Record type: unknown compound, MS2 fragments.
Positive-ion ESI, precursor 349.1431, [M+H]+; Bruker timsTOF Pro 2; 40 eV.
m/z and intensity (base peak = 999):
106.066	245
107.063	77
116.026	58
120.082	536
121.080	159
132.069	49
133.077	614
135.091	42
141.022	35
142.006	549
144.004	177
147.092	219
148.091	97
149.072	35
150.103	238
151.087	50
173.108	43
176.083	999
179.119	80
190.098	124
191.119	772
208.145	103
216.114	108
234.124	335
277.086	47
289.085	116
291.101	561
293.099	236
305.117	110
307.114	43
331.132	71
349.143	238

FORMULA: C17H21ClN4O2
SMILES: c1(Cl)cc(C(=O)NCc2ccc(N3CCOC(C)C3)nc2)n(C)c1
